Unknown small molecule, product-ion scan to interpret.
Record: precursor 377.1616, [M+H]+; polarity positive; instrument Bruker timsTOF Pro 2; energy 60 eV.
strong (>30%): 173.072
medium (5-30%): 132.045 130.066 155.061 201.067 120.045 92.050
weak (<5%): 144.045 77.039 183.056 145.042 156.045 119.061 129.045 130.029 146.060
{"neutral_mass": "376.1535", "formula": "C21H20N4O3", "groups": "amide, nitrile, benzene ring, pyrimidine", "smiles": "c1ccc2c(=O)[nH]c(CCC(=O)Nc3cccc(OCCCC#N)c3)nc2c1"}
